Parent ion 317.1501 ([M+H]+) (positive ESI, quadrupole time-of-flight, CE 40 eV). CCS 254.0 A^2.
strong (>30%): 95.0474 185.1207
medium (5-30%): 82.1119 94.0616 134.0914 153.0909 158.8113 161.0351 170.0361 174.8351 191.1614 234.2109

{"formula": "C17H20N2O4", "fragments": "185.1207 C13H15N+; 161.0351 C8H5N2O2+; 95.0474 C6H7O+", "groups": "amide; benzene ring; furan", "smiles": "CCCc1occc1C(=O)Nc1ccc(OCC)cc1C(N)=O"}
